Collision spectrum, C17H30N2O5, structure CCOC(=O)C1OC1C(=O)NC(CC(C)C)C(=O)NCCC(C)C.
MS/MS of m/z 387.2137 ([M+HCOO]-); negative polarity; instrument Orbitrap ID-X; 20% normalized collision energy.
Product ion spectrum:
44.998/77
225.160/23
237.160/22
239.176/823
295.165/25
341.206/1000
